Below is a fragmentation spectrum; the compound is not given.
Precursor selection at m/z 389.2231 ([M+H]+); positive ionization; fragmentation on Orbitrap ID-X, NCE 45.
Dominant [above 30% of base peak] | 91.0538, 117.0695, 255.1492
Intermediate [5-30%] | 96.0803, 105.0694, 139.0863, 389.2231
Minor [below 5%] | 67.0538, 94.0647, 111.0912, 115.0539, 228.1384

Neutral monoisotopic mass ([M+H]+): 389.2231 - 1.0073 = 388.2158 Da
Mass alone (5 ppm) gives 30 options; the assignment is C25H28N2O2, error +1.9 ppm, RDBE 13.
Annotated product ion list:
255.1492 C16H19N2O+, loss of C9H10O
139.0863 C7H11N2O+, loss of C18H18O
117.0695 C9H9+, loss of C16H20N2O2
111.0912 C6H11N2+, loss of C19H18O2
105.0694 C8H9+, loss of C17H20N2O2
96.0803 C6H10N+, loss of C19H19NO2
91.0538 C7H7+, loss of C18H22N2O2; benzyl/tropylium
With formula C25H28N2O2, the structure that explains the spectrum is c1ccc(CC2COC(C3(C4=NC(Cc5ccccc5)CO4)CCCC3)=N2)cc1.
